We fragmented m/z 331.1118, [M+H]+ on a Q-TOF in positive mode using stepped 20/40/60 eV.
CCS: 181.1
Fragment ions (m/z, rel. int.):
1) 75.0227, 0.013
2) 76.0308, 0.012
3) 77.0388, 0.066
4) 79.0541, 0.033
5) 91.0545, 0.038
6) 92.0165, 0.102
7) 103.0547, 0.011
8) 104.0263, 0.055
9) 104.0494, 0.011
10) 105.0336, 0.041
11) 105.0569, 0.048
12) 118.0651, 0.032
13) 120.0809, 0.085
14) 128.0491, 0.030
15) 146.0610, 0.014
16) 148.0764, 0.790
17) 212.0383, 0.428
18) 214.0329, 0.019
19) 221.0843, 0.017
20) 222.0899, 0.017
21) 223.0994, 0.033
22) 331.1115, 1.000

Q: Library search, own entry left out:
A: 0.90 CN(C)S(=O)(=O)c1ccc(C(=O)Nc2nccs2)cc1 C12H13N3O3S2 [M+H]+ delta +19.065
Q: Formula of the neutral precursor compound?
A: C17H18N2O3S
Q: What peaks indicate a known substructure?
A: 105.0336 = benzoyl; 91.0545 = benzyl/tropylium; 77.0388 = phenyl
Q: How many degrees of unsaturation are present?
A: 10
Q: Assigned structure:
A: CN(C)S(=O)(=O)c1ccc(C(=O)N2CCc3ccccc32)cc1
